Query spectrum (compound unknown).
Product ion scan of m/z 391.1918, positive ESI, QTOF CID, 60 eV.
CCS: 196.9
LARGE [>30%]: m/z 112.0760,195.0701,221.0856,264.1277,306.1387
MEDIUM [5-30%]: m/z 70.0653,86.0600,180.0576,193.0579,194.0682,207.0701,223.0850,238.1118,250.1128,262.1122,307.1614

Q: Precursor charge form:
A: [M+H]+
Q: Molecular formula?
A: C18H26N6O2S
Q: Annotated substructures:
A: amide, aniline nitrogen, thioether, piperazine, pyrimidine
Q: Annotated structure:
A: CC(=O)N1CCN(c2nc3c(c(N4CCN(C(C)=O)CC4)n2)SCC3)CC1
Q: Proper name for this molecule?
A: 1-{4-[4-(4-acetylpiperazin-1-yl)-6H,7H-thieno[3,2-d]pyrimidin-2-yl]piperazin-1-yl}ethan-1-one
